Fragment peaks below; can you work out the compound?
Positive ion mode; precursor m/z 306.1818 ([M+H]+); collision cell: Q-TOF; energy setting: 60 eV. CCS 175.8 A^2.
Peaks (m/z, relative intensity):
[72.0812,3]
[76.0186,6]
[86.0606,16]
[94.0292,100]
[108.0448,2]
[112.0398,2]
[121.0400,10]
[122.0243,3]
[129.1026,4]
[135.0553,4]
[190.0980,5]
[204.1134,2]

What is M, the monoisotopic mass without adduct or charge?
305.1739
Parent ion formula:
C16H24N3O3+
Formula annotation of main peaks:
121.0400 C6H5N2O+, 94.0292 C5H4NO+, 86.0606 C4H8NO+
Formula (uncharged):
C16H23N3O3
What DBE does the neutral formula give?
7
Which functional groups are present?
amide, lactam, pyridine, piperazine
Give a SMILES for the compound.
c1cc(OC(C)(C)C)cnc1C(=O)N1CC(=O)N(C)CC1C
